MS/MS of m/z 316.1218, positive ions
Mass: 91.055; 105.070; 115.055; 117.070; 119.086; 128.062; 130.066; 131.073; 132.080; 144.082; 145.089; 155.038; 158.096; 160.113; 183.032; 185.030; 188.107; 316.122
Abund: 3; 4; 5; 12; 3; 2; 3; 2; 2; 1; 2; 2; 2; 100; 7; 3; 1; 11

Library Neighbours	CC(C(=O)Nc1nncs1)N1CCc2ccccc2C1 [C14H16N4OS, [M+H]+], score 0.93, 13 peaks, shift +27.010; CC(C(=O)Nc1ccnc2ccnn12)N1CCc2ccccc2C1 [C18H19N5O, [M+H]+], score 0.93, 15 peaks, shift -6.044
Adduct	[M+H]+
Formula	C17H18ClN3O
Smiles	O=C(Nc1ccc(Cl)cn1)C(C)N1CCc2ccccc2C1
Name	N-(5-chloropyridin-2-yl)-2-(1,2,3,4-tetrahydroisoquinolin-2-yl)propanamide
Instrument	Bruker timsTOF Pro 2
Collision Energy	20/40/60 eV combined
Ccs	174.4
